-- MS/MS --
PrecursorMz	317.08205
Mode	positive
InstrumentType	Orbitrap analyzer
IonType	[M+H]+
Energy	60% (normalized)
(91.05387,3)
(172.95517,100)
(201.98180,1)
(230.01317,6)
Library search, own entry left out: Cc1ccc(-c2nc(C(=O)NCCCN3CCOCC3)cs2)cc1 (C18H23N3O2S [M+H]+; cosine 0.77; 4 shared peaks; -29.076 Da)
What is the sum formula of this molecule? C14H18Cl2N2O2
Which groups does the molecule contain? amide; tertiary amine; benzene ring; morpholine; aryl chloride
2D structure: O=C(NCCCN1CCOCC1)c1cc(Cl)ccc1Cl
